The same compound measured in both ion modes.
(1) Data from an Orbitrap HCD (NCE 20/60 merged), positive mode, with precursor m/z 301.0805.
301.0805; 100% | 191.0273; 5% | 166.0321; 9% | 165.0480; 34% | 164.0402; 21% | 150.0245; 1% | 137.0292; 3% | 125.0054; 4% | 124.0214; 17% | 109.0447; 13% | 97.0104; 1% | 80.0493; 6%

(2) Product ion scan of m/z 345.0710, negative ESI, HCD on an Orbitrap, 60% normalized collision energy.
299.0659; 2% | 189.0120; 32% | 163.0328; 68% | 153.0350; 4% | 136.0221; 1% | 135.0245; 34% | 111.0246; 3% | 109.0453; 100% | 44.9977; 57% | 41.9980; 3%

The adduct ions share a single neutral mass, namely 300.0732 from 301.0805 as [M+H]+; 300.0728 from 345.0710 as [M+HCOO]-.
Top-ranked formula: C16H13FN2OS. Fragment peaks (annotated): from the [M+H]+ precursor, 191.0273 C9H7N2OS+; 165.0480 C8H9N2S+; 164.0402 C8H8N2S+; 109.0447 C7H6F+. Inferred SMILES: Cc1nc2ccc(NC(=O)Cc3ccc(F)cc3)cc2s1.
